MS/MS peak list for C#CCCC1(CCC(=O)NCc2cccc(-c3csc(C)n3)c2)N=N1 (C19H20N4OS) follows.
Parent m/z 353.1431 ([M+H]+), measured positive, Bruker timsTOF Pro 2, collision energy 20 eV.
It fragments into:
dominant [above 30% of base peak]: 188.0537 [C11H10NS+]
intermediate [5-30%]: 325.1375 [C19H21N2OS+]
minor [below 5%]: 176.0532 [C10H10NS+] 147.0265 353.1436 [C19H21N4OS+]
CCS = 176.0
